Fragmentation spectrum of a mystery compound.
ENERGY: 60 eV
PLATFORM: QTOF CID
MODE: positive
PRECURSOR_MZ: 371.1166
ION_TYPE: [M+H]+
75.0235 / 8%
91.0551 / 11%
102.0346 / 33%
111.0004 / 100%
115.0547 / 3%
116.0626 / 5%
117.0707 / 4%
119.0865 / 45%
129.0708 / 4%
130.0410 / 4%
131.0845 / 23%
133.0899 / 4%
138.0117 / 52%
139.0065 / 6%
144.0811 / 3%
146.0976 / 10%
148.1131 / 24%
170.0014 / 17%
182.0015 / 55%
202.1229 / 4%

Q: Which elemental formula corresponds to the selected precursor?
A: C20H20ClN2O3+
Q: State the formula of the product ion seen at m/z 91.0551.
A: C7H7+
Q: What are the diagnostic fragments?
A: 91.0551 = benzyl/tropylium
Q: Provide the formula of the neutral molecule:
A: C20H19ClN2O3
Q: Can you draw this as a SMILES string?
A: Cc1cccc2c1CCN(C(=O)CCn1c(=O)oc3cc(Cl)ccc31)C2
